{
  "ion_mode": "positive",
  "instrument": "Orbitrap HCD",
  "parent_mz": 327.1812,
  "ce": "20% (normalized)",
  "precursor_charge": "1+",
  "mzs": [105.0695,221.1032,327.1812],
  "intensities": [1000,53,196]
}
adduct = [M+H]+
neutral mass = 326.1743
formula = C18H22N4O2
fragments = 221.1032 C10H13N4O2+; 105.0695 C8H9+
groups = amide; benzene ring; morpholine; pyrimidine
smiles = Cc1ccccc1CN(C)C(=O)c1ccnc(N2CCOCC2)n1
